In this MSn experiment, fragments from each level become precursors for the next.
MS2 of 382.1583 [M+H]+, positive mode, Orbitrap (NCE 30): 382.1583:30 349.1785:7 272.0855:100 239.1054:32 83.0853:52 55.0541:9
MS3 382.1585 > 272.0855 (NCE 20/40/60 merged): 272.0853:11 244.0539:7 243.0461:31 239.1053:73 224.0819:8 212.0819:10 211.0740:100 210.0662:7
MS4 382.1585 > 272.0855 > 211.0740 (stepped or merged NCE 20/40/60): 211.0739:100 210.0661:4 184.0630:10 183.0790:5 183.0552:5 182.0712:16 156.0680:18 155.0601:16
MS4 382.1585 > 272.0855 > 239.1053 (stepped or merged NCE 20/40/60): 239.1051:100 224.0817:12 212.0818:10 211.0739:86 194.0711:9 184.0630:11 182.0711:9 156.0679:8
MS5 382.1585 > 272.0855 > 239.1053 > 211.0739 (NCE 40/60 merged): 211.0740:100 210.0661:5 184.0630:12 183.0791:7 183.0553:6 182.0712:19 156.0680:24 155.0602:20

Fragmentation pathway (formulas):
C21H24N3O2S+ -(C7H10O)-> C14H14N3OS+ -(HS)-> C14H13N3O+ -(C2H4)-> C12H9N3O+
{"formula": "C21H23N3O2S", "smiles": "CCN1C(=O)c2cccnc2Sc2cc(NC(=O)C3CCCCC3)ccc21", "name": "N-(6-ETHYL-5-OXO-5,6-DIHYDROPYRIDO[2,3-B][1,5]BENZOTHIAZEPIN-9-YL)CYCLOHEXANECARBOXAMIDE"}
